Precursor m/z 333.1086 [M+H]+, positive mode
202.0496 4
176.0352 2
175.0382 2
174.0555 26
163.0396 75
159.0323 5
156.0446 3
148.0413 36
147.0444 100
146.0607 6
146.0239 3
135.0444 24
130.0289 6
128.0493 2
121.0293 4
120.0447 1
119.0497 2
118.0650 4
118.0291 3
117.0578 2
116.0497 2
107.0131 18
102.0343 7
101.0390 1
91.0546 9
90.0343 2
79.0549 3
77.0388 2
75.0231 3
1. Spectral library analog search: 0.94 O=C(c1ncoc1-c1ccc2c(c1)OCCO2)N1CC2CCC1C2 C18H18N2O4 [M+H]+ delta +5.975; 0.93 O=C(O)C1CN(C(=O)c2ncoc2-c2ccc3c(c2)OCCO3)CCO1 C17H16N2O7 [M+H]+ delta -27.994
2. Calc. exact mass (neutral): 332.1008
3. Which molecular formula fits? C16H16N2O6
4. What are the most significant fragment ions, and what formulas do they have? 174.0555 C10H8NO2+; 148.0413 C8H6NO2+; 135.0444 C8H7O2+
5. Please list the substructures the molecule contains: carboxylic acid; amide; benzene ring
6. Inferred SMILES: O=C(O)CCN(C)C(=O)c1ncoc1-c1ccc2c(c1)OCCO2
7. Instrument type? Bruker timsTOF Pro 2
8. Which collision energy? 60 eV
9. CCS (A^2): 173.8
